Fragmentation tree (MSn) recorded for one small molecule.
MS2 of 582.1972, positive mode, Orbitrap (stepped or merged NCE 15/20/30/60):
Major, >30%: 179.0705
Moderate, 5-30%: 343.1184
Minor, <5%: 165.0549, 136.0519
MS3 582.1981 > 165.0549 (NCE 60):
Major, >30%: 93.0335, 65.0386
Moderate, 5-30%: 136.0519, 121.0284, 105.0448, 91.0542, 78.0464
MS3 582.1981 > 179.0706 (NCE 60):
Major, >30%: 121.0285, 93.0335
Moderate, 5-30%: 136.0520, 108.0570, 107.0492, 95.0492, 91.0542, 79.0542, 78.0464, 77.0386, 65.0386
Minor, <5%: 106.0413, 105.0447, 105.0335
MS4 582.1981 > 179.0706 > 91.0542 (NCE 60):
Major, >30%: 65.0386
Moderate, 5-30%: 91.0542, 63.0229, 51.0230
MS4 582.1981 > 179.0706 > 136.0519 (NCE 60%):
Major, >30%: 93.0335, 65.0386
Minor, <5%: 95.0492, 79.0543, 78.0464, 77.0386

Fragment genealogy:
C30H32NO11+ -(C21H23NO8)-> C9H9O3+
C30H32NO11+ -(C20H21NO8)-> C10H11O3+ -(C3H4O3)-> C7H7+
C30H32NO11+ -(C20H21NO8)-> C10H11O3+ -(C2H3O)-> C8H8O2+
Question: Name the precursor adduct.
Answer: [M+H]+
Question: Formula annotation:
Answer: C30H31NO11
Question: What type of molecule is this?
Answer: Phenylpropanoids and polyketides > Depsides and depsidones
Question: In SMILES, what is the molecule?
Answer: COc1cc(C)c(C(=O)Oc2cc(C)c(C(=O)Oc3cc(C)c(C(=O)NC(C)C(=O)O)c(O)c3)c(OC)c2)c(OC)c1
Question: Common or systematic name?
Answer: Amidepsine E
